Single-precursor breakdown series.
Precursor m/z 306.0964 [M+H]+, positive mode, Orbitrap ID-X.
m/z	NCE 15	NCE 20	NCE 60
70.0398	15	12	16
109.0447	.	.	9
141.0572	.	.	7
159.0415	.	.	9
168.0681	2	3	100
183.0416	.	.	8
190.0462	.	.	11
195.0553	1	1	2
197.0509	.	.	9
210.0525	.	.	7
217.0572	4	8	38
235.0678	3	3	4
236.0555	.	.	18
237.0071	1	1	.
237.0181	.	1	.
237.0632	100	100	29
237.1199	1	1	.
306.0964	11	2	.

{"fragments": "237.0632 C12H8F3N2+, 236.0555 C12H7F3N2+, 217.0572 C12H7F2N2+, 190.0462 C11H6F2N+, 70.0398 C2H4N3+", "formula": "C14H10F3N5", "smiles": "FC(F)(F)c1cccc(-n2cccc2C=Nn2cnnc2)c1"}
